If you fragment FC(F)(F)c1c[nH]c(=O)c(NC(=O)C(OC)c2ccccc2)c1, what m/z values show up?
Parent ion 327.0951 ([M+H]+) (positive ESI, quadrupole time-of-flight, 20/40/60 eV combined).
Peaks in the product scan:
295.069:955[C14H10F3N2O2+] 267.074:999[C13H10F3N2O+] 199.068:180 189.028:402[C7H4F3N2O+] 141.026:396[C6H3F2N2+] 121.065:917[C8H9O+] 91.054:208[C7H7+] 77.038:186[C6H5+]
CCS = 172.2
